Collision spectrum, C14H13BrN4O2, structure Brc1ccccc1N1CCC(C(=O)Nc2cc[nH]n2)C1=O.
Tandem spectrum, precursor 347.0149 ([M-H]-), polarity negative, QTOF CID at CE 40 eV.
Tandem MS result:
108.020:1.00 [C4H2N3O-] 82.041:0.40 [C3H4N3-] 78.919:0.50 [Br-]
Collision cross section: 171.3
